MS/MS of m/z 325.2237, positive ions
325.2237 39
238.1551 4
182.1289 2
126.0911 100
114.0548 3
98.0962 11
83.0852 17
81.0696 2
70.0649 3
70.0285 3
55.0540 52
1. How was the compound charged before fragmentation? [M+H]+
2. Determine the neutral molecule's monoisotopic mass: 324.2161
3. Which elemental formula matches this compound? C16H28N4O3
4. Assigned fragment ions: 238.1551 C12H20N3O2+, 126.0911 C7H12NO+, 98.0962 C6H12N+, 83.0852 C6H11+, 55.0540 C4H7+
5. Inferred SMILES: O=C(N1CCCCCC1)N1CCN(C(=O)N2CCOCC2)CC1
6. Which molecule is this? 1-{[4-(4-morpholinylcarbonyl)-1-piperazinyl]carbonyl}azepane
7. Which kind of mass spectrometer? Orbitrap ID-X
8. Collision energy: NCE 20/30/60 merged
